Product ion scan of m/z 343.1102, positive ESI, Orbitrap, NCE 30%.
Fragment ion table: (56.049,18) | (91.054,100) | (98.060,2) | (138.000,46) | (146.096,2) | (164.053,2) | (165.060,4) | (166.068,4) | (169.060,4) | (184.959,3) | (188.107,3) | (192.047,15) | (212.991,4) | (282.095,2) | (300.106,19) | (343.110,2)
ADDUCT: [M+H]+
NEUTRAL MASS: 342.1038
FORMULA: C18H18N2O3S
FRAGMENTS: 300.106 C17H18NO2S+, 138.000 C6H4NOS+, 91.054 C7H7+
DIAGNOSTIC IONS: 91.054 = benzyl/tropylium
SMILES: CC1=C(C(=O)OCc2ccccc2)C(c2ccsc2)NC(=O)N1C
